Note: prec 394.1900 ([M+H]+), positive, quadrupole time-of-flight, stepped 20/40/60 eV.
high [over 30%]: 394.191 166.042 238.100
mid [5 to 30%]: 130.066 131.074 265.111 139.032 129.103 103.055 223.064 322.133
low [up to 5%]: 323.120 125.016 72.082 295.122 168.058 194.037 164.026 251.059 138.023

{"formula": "C20H28ClN3O3", "smiles": "CC1(C)COC(c2ccccc2Cl)CN1CC(=O)NCC(=O)N1CCCC1", "name": "2-[2-(2-chlorophenyl)-5,5-dimethylmorpholin-4-yl]-N-[2-oxo-2-(pyrrolidin-1-yl)ethyl]acetamide"}
